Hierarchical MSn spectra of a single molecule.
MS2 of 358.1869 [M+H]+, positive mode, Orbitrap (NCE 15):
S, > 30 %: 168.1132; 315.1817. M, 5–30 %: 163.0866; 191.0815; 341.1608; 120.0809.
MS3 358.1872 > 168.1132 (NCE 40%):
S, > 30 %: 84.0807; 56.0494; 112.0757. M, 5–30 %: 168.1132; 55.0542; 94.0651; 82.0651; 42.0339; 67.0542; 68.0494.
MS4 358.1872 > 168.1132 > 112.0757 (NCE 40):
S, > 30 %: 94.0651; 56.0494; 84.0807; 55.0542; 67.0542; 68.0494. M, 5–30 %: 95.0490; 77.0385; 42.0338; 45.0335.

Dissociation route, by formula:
C18H24N5O3+ -(C10H10N2O2)-> C8H14N3O+ -(C2H4N2)-> C6H10NO+
formula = C18H23N5O3
smiles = Cc1noc(C2CCN(C(=O)C(Cc3ccccc3)NC(N)=O)CC2)n1
